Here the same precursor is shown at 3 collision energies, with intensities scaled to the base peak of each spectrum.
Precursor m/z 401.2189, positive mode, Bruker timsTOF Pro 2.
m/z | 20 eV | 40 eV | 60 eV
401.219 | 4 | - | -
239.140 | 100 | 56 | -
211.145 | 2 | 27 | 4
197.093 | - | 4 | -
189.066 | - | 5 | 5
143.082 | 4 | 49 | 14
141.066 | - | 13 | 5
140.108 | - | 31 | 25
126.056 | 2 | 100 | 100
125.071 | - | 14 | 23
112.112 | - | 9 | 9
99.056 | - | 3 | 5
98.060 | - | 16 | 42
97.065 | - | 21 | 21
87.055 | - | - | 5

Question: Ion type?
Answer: [M+H]+
Question: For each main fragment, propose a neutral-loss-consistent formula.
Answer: 211.145 C11H19N2O2+, 143.082 C6H11N2O2+, 141.066 C6H9N2O2+, 140.108 C8H14NO+, 126.056 C6H8NO2+, 125.071 C6H9N2O+, 98.060 C5H8NO+, 97.065 C6H9O+
Question: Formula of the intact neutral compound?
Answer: C21H28N4O4
Question: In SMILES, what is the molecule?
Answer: CCOc1ccc(-c2noc(CCC(=O)N3CCNC(=O)C3CC(C)C)n2)cc1
